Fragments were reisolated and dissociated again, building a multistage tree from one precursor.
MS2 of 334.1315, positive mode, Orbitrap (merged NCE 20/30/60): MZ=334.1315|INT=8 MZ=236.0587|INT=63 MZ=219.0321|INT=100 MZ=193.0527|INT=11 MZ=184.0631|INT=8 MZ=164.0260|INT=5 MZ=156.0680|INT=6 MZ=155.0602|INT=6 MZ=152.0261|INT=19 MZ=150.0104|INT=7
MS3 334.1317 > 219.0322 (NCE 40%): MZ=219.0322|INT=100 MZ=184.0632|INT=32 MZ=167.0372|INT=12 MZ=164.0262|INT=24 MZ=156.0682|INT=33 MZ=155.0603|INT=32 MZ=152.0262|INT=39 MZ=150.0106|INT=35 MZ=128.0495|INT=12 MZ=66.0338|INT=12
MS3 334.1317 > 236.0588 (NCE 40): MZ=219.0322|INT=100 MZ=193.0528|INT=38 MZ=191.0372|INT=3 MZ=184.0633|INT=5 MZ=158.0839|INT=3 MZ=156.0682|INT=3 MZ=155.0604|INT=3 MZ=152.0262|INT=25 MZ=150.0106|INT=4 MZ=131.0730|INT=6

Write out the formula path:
C17H21ClN3O2+ -(C6H13NO)-> C11H8ClN2O+
C17H21ClN3O2+ -(C6H10O)-> C11H11ClN3O+
- State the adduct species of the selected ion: [M+H]+
- What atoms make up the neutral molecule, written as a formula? C17H20ClN3O2
- Report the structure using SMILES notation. Cc1c(C(=O)NC2(C)CCOCC2)cnn1-c1ccccc1Cl
